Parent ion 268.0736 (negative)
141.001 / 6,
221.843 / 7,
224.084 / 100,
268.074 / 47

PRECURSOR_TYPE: [M-H]-. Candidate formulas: C7H17ClN5O2P (+0.1 ppm), C9H14F3N3OS (-0.3 ppm), C11H12FN3O4 (-1.1 ppm), C11H18ClF2NS (-2.9 ppm), C13H16ClNO3 (-3.7 ppm); 10 CHNOPSFCl formulas within 5 ppm. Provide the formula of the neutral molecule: C13H16ClNO3. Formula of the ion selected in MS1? C13H15ClNO3-. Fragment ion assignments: 224.084 C12H15ClNO-. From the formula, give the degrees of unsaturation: 6. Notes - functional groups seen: carboxylic acid, amide, benzene ring, aryl chloride. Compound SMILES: CC(C)(C)C(=O)NCc1ccc(Cl)c(C(=O)O)c1. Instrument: Orbitrap ID-X. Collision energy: merged NCE 15/20/60.
